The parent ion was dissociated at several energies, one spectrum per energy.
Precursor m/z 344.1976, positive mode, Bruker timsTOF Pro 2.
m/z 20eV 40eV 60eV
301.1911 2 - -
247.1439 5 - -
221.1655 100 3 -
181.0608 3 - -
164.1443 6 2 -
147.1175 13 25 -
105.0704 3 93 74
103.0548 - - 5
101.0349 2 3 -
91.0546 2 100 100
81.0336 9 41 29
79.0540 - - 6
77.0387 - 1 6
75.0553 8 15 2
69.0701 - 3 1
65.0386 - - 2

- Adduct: [M+H]+
- For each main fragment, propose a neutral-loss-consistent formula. 221.1655 C13H21N2O+, 147.1175 C11H15+, 105.0704 C8H9+, 81.0336 C5H5O+, 75.0553 C2H7N2O+
- Deduce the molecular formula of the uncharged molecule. C19H25N3O3
- What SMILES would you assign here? C(=O)(NCC(=O)NC(C)C(C)(C)c1ccccc1)NCc1ccco1
